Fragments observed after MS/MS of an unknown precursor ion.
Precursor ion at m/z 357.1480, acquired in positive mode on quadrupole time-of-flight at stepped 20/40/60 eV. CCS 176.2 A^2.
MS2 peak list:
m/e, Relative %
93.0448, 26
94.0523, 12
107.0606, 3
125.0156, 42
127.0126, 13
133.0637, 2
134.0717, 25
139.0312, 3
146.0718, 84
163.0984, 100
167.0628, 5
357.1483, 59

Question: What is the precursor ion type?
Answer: [M+H]+
Question: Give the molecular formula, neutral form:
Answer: C19H21ClN4O
Question: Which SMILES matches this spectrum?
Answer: CC(C)C(C(=O)NCCc1nnc2ccccn12)c1ccc(Cl)cc1
